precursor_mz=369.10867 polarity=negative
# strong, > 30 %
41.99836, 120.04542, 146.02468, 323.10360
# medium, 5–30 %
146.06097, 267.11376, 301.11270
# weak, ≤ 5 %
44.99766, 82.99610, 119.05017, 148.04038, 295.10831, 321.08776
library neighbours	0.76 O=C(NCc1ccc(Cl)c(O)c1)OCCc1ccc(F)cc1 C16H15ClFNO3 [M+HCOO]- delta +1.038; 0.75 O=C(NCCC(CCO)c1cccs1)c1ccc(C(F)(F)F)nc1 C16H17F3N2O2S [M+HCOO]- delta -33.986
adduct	[M+HCOO]-
formula	C18H16N2O4
precursor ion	C19H17N2O6-
smiles	O=C1c2ccccc2C(O)N1CCN1C(=O)c2ccccc2C1O
name	2,2'-ethane-1,2-diylbis(3-hydroxy-2,3-dihydro-1H-isoindol-1-one)
instrument	Orbitrap ID-X, MSn scans merged into one pseudo-MS2
collision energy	stepped or merged NCE 15/20/40/60
